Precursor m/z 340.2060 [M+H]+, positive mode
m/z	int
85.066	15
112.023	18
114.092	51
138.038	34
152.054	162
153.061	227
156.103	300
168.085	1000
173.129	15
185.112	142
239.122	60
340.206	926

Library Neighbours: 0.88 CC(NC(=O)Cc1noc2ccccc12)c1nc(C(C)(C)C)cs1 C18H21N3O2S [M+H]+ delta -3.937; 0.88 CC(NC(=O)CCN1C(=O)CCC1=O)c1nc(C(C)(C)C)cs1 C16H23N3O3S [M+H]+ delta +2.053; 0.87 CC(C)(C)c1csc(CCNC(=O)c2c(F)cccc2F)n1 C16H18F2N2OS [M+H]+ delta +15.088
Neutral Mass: 339.1980
Candidate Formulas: C17H29N3O2S (+2.0 ppm), C15H31FNO4P (+3.7 ppm), C22H29NS (-9.9 ppm); 28 CHNOPSFCl formulas within 10 ppm
Formula: C17H29N3O2S
Fragments: 239.122 C12H19N2OS+, 185.112 C9H17N2S+, 168.085 C9H14NS+, 156.103 C8H14NO2+, 153.061 C8H11NS+, 152.054 C8H10NS+, 138.038 C7H8NS+, 114.092 C6H12NO+
Smiles: CC(NC(=O)CCNC(=O)C(C)(C)C)c1nc(C(C)(C)C)cs1
Instrument: Bruker timsTOF Pro 2
Collision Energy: stepped 20/40/60 eV
Ccs: 182.0
